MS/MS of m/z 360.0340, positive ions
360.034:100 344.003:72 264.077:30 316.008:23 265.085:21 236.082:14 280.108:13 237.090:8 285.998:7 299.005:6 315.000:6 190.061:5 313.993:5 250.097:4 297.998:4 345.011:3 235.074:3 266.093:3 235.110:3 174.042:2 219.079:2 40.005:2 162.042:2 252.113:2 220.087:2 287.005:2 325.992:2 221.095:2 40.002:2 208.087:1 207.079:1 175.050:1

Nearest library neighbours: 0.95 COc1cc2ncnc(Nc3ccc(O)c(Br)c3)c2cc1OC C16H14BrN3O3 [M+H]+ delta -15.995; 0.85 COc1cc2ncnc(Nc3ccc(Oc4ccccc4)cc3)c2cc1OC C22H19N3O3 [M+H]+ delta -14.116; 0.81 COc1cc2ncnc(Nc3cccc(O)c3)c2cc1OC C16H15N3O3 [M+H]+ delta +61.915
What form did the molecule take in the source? [M+H]+
Uncharged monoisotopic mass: 359.0269
Which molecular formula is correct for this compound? C16H14BrN3O2
Annotated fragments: 344.003 C15H11BrN3O2+; 316.008 C14H11BrN3O+; 285.998 C13H9BrN3+; 280.108 C16H14N3O2+; 265.085 C15H11N3O2+; 264.077 C15H10N3O2+; 236.082 C14H10N3O+; 190.061 C9H8N3O2+
Which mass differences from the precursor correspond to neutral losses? BrH (hydrogen bromide) to 280.108
Deduced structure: COc1cc2ncnc(Nc3cccc(Br)c3)c2cc1OC
Which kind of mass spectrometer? Orbitrap ID-X
Energy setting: NCE 20/60 merged
